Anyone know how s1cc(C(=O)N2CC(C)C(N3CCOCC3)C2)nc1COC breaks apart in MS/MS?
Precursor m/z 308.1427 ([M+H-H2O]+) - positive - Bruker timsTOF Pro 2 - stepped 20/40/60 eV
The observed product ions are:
81.034 11
152.053 18
153.061 21
155.074 10
156.085 12
168.085 57
211.091 100
308.143 8
Ion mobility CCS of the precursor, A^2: 172.8
